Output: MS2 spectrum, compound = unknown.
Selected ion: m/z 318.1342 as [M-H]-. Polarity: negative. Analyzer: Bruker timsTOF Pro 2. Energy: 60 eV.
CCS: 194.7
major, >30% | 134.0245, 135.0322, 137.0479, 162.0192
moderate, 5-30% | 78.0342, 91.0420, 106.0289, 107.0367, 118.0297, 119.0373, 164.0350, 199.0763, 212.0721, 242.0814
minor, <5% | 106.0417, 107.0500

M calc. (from [M-H]-): 318.1342 + 1.0073 = 319.1415 Da
Accurate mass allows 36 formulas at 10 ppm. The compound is C17H21NO5 (-1.6 ppm, 8 rings plus double bonds).
Interpretation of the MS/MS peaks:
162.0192 C8H4NO3-, loss of C9H16O2
137.0479 C7H7NO2-, loss of C10H13O3
135.0322 C7H5NO2-, loss of C10H15O3
134.0245 C7H4NO2-, loss of C10H16O3
106.0289 C6H4NO-, loss of C11H16O4
We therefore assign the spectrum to CCOc1ccc(NC(=O)C2CC=CCC2C(=O)O)cc1CO, a compound of formula C17H21NO5.
